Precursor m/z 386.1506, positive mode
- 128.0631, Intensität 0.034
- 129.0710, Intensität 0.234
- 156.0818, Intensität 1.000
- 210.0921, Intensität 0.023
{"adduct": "[M+H]+", "neutral_mass": "385.1426", "candidate_formulas": "C14H21FN7O3P (+1.5 ppm), C23H19N3O3 (+1.8 ppm), C15H29ClNO6P (+3.2 ppm), C14H29Cl2N5OS (-9.5 ppm); 107 CHNOPSFCl formulas within 10 ppm", "formula": "C23H19N3O3", "fragments": "156.0818 C11H10N+; 129.0710 C10H9+; 128.0631 C10H8+", "rdbe": "16", "groups": "amide, lactam, benzene ring", "smiles": "O=C1CN(C(=O)C2CC(=O)N(c3cccc4ccccc34)C2)c2ccccc2N1", "name": "4-[1-(naphthalen-1-yl)-5-oxopyrrolidine-3-carbonyl]-1,2,3,4-tetrahydroquinoxalin-2-one", "instrument": "Bruker timsTOF Pro 2", "collision_energy": "40 eV", "ccs": "190.8"}
